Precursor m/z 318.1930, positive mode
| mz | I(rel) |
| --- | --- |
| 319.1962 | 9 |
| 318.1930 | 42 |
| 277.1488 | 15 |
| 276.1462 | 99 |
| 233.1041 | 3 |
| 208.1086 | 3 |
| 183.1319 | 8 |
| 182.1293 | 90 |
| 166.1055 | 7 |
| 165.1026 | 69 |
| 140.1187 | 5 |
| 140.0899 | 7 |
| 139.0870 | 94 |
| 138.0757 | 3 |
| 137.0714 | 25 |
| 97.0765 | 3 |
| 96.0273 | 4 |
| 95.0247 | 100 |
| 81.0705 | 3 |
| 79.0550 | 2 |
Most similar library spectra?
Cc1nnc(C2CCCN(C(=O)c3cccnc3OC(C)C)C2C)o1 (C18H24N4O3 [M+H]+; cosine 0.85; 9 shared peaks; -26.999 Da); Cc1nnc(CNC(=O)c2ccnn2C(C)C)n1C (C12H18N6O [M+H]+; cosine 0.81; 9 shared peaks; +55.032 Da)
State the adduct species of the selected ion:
[M+H]+
Exact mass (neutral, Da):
317.1852
Formula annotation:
C16H23N5O2
Major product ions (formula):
276.1462 C13H18N5O2+, 182.1293 C9H16N3O+, 165.1026 C9H13N2O+, 140.1187 C7H14N3+, 139.0870 C7H11N2O+, 137.0714 C7H9N2O+, 95.0247 C4H3N2O+, 81.0705 C6H9+
Structure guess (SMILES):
Cc1nnc(C2CCCN(C(=O)c3ccnn3C(C)C)C2C)o1
Any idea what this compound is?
(2S,3S)-2-methyl-3-(5-methyl-1,3,4-oxadiazol-2-yl)-1-[1-(propan-2-yl)-1H-pyrazole-5-carbonyl]piperidine
Instrument:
Bruker timsTOF Pro 2
Collision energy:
stepped 20/40/60 eV
CCS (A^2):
173.6
